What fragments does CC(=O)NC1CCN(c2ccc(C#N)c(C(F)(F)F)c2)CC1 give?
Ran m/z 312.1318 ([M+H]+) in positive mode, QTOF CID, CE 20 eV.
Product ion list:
126.092|4 [C7H12NO+] 199.048|3 [C9H6F3N2+] 253.095|98 [C13H12F3N2+] 270.122|12 [C13H15F3N3+] 292.125|4 [C15H16F2N3O+] 312.132|100 [C15H17F3N3O+]
